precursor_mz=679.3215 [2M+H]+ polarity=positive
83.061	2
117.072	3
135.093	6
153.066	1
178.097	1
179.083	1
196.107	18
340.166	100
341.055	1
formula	C19H21N3O3
smiles	c1ncn(C)c1C1CN(C(=O)C2CCc3ccccc32)CC1C(=O)O
instrument	Bruker timsTOF Pro 2
collision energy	60 eV
ccs	252.6
